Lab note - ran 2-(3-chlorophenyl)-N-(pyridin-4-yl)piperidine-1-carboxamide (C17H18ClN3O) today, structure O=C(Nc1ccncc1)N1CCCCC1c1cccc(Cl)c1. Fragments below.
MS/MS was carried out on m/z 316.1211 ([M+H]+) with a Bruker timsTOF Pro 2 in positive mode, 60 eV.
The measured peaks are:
89.039 8 C7H5+
95.060 20 C5H7N2+
115.055 25 C9H7+
116.062 26 C9H8+
121.040 100 C6H5N2O+
125.016 72 C7H6Cl+
128.063 7 C10H8+
129.070 18 C10H9+
141.070 8 C11H9+
142.078 12 C11H10+
151.031 8 C9H8Cl+
Ion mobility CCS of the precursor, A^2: 175.8
